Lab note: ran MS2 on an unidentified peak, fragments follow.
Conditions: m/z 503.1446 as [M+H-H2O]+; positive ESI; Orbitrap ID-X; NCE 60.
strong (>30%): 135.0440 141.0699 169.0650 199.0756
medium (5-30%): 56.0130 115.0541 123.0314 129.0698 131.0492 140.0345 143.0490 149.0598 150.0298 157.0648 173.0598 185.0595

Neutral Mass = 520.1482
Precursor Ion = C27H23N2O8+
Fragments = 199.0756 C13H11O2+, 173.0598 C11H9O2+, 169.0650 C12H9O+, 157.0648 C11H9O+, 149.0598 C9H9O2+, 143.0490 C10H7O+, 135.0440 C8H7O2+, 131.0492 C9H7O+
Formula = C27H24N2O9
Rdbe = 17
Class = Organoheterocyclic compounds > Benzodioxoles
Groups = alcohol, nitro, carbamate, benzene ring, piperidine
Smiles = O=C(Oc1ccc([N+](=O)[O-])cc1)N1CCC(C(O)(c2ccc3c(c2)OCO3)c2ccc3c(c2)OCO3)CC1
